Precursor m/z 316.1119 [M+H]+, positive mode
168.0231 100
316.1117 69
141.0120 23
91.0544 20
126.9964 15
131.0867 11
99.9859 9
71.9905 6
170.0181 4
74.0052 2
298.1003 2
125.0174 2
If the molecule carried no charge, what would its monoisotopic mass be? 315.1041. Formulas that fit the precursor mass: C16H17N3O2S (+1.5 ppm), C14H19FNO4P (+3.3 ppm), C16H14FN3O3 (+8.6 ppm), C9H22N3O5PS (+9.0 ppm); 47 CHNOPSFCl formulas within 10 ppm. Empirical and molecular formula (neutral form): C16H17N3O2S. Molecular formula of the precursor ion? C16H18N3O2S+. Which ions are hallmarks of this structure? 91.0544 = benzyl/tropylium. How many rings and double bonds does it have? 10. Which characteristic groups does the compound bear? alcohol; benzene ring; pyrimidine. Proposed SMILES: n1sc2ncn(CC(O)CCc3ccccc3)c(=O)c2c1C. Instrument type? Bruker timsTOF Pro 2. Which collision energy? stepped 20/40/60 eV. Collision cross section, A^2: 175.6.
